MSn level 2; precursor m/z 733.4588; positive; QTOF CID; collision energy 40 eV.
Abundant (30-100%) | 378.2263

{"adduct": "[2M+Na]+", "formula": "C19H33NO5", "rdbe": "4"}
